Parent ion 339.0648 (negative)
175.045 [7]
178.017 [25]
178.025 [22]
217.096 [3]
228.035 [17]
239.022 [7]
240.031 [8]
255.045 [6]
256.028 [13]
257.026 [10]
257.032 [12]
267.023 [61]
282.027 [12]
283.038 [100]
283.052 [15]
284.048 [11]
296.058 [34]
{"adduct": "[M-H]-", "formula": "C17H13ClN4O2", "smiles": "CC1Oc2ccc(Nc3ncnc4cc(Cl)ccc34)cc2NC1=O", "instrument": "Bruker timsTOF Pro 2", "collision_energy": "40 eV", "ccs": "180.0"}
